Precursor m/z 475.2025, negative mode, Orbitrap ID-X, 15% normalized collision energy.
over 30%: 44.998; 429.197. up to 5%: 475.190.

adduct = [M+HCOO]-
neutral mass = 430.2039
formula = C22H30N4O3S
precursor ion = C23H31N4O5S-
fragments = 429.197 C22H29N4O3S-
smiles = c1cccc(CN2CCC(NS(=O)(=O)c3cc4n(c3)CCCN(CC)C4=O)CC2)c1
name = N-(1-BENZYLPIPERIDIN-4-YL)-2-ETHYL-1-OXO-1H,2H,3H,4H,5H-PYRROLO[1,2-A][1,4]DIAZEPINE-8-SULFONAMIDE
